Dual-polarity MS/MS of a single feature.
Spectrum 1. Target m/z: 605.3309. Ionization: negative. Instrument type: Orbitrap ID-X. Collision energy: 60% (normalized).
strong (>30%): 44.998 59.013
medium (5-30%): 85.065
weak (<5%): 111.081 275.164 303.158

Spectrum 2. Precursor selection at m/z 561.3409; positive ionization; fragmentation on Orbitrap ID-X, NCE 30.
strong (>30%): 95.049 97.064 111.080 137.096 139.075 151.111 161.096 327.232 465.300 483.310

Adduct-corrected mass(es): 560.3327 from 605.3309 as [M+HCOO]-, 560.3336 from 561.3409 as [M+H]+.
{"formula": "C32H48O8", "fragments": "from the [M+H]+ precursor, 483.310 C30H43O5+, 151.111 C10H15O+, 137.096 C9H13O+, 97.064 C6H9O+, 95.049 C6H7O+", "class": "Lipids and lipid-like molecules / Steroids and steroid derivatives", "smiles": "CC(=O)OC(C)(C)C=CC(=O)C(C)(O)C1C(O)CC2(C)C3CC=C4C(CC(O)C(O)C4(C)C)C3(C)C(=O)CC12C", "name": "CUCURBITACIN Q1"}
